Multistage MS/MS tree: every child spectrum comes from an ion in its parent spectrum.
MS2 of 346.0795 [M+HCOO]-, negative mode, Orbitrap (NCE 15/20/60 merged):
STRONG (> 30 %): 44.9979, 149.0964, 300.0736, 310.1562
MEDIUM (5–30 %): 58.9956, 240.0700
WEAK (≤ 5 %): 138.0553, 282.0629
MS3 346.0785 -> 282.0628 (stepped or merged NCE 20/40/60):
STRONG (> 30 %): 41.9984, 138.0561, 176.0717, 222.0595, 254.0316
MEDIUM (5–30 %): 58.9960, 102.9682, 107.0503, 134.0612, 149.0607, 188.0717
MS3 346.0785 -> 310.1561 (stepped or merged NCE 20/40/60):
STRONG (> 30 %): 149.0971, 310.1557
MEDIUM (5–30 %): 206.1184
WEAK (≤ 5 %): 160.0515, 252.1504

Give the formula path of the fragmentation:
C14H20NO5S2- -(CH4O3)-> C13H16NO2S2-
State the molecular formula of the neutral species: C13H19NO3S2
Structure, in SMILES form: Cc1cc(C(=O)NCC2(O)CSCCSC2)c(C)o1
Structure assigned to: N-[(6-Hydroxy-1,4-dithiepan-6-yl)methyl]-2,5-dimethylfuran-3-carboxamide
